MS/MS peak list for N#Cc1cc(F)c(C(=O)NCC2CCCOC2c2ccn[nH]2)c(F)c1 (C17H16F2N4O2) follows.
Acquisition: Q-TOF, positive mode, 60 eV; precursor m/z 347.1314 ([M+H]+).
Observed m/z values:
166.0106	89 (C8H2F2NO+)
153.0369	9
138.0152	17 (C7H2F2N+)
135.0921	23 (C8H11N2+)
132.0687	9 (C8H8N2+)
121.0764	21 (C7H9N2+)
120.0676	6 (C7H8N2+)
119.0607	12 (C7H7N2+)
109.0759	6 (C6H9N2+)
108.0811	5 (C7H10N+)
107.0606	25 (C6H7N2+)
95.0605	13 (C5H7N2+)
94.0655	20 (C6H8N+)
93.0574	7
92.0498	7 (C6H6N+)
91.0545	7
88.0182	6 (C6H2N+)
81.0447	100 (C4H5N2+)
80.0495	20 (C5H6N+)
77.0387	10 (C6H5+)
